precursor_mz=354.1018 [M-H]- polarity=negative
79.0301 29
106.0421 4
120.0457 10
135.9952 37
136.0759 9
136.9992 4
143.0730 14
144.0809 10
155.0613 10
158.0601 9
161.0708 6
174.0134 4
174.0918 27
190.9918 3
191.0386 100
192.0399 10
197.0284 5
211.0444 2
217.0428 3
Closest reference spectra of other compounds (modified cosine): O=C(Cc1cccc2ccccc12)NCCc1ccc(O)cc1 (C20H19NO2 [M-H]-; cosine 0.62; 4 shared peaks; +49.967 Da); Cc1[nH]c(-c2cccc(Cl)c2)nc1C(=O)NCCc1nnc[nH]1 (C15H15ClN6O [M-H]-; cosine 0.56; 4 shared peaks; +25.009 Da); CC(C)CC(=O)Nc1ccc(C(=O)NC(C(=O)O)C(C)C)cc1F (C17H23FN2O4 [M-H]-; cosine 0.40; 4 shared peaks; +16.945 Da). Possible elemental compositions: C19H18ClN3O2 (+0.9 ppm), C11H21F4NO5S (+4.0 ppm), C9H19ClFN9OS (-4.2 ppm), C16H18FNO7 (+6.6 ppm), C10H21ClF3N3O5 (-8.7 ppm); 85 CHNOPSFCl formulas within 10 ppm. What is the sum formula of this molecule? C19H18ClN3O2. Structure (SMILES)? COCc1cccc(NC(=O)c2n[nH]c(-c3ccc(Cl)cc3)c2C)c1. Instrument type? Bruker timsTOF Pro 2. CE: 60 eV. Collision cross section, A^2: 193.8.
